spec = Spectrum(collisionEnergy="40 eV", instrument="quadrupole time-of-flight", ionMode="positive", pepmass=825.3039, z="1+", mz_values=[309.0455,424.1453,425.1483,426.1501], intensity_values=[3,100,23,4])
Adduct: [2M+Na]+
Formula: C18H22F3N3O4
